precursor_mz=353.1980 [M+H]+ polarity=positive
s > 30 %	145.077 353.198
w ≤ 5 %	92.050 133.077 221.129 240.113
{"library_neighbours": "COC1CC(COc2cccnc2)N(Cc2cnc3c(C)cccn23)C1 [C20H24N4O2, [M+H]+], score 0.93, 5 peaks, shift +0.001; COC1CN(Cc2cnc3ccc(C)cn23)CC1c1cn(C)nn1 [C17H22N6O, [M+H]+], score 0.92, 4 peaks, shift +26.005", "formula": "C20H24N4O2", "fragments": "145.077 C9H9N2+; 133.077 C8H9N2+", "rdbe": "11", "groups": "methoxy, tertiary amine, pyridine, pyrrolidine, imidazole", "smiles": "COC1CC(COc2cccnc2)N(Cc2cnc3ccc(C)cn23)C1", "instrument": "Bruker timsTOF Pro 2", "collision_energy": "stepped 20/40/60 eV", "ccs": "269.4"}
